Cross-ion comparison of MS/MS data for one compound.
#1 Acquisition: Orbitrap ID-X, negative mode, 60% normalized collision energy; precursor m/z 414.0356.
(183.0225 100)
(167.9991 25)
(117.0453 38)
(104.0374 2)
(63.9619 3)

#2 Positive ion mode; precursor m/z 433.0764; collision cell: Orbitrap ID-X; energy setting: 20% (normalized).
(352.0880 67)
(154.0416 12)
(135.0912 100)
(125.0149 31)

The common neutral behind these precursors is 415.0429 from 414.0356 as [M-H]-, 415.0426 from 433.0764 as [M+NH4]+.
Q: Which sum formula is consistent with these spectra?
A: C16H18ClN3O4S2
Q: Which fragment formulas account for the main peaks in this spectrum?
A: from the [M+NH4]+ precursor, 352.0880 C16H19ClN3O2S+, 135.0912 C8H11N2+, 125.0149 C7H6Cl+
Q: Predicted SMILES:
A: CN1c2ccccc2N(CCNS(=O)(=O)Cc2ccc(Cl)cc2)S1(=O)=O
